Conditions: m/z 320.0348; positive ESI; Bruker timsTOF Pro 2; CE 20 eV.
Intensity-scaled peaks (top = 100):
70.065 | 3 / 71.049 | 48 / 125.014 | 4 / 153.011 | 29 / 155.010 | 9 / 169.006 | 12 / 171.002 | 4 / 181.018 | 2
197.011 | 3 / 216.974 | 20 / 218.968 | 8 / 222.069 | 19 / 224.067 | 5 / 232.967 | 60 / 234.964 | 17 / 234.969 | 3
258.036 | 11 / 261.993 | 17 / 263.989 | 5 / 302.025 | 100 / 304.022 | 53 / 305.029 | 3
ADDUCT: [M+H]+
FORMULA: C12H14ClNO5S
SMILES: O=S(=O)(c1cc(Cl)c(C)c(C(=O)O)c1)N1CCC1CO
